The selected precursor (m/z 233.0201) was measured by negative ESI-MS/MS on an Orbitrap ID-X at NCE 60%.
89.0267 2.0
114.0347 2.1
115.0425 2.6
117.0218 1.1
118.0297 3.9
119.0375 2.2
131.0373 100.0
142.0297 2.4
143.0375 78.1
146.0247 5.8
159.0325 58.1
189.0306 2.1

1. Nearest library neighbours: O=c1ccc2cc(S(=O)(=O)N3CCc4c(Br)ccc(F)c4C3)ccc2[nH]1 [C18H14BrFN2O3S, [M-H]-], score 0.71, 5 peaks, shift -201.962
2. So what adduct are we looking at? [M-H]-
3. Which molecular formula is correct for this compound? C10H6N2O5
4. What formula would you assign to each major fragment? 159.0325 C9H5NO2-; 143.0375 C9H5NO-
5. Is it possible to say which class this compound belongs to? Organoheterocyclic compounds > Quinolines and derivatives > Quinoline carboxylic acids
6. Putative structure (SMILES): O=C(O)c1c[nH]c2c([N+](=O)[O-])cccc2c1=O
